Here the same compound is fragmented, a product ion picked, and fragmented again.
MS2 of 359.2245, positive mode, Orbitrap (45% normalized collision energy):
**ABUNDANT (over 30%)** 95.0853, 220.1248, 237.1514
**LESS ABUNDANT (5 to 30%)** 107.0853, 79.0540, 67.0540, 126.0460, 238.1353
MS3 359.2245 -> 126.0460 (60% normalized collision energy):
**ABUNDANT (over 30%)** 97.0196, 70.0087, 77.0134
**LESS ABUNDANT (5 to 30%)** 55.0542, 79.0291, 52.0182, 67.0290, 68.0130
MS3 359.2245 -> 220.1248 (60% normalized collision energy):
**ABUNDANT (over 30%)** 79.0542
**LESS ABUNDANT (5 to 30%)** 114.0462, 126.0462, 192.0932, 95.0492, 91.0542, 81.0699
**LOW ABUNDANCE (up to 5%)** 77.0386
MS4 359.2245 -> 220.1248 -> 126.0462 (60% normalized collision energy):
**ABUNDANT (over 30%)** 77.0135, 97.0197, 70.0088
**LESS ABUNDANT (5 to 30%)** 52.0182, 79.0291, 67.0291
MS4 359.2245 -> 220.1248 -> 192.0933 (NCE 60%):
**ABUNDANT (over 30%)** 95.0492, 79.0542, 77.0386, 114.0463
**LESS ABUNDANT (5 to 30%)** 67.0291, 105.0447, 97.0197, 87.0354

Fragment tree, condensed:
C20H28FN4O+ -(C15H23NO)-> C5H5FN3+
C20H28FN4O+ -(C8H13NO)-> C12H15FN3+ -(C7H10)-> C5H5FN3+
C20H28FN4O+ -(C8H13NO)-> C12H15FN3+ -(C2H4)-> C10H11FN3+
What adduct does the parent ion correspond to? [M+H]+. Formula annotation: C20H27FN4O. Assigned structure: N(C(=O)C1CC2CCCC21)C12CCCC1N(c1cc(F)ncn1)CCC2.
